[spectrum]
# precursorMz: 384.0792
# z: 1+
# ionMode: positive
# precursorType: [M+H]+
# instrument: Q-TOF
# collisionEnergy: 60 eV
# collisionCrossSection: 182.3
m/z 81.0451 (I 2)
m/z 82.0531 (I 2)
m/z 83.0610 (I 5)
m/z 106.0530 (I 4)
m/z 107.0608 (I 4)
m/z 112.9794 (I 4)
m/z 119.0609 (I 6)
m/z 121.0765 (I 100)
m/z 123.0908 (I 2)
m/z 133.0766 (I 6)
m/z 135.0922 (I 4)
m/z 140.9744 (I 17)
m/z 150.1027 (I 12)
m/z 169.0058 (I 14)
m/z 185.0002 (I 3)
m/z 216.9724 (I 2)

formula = C16H18ClN3O4S
smiles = O=S(=O)(NCC1CCn2ccnc2C1)c1cc2c(cc1Cl)OCCO2
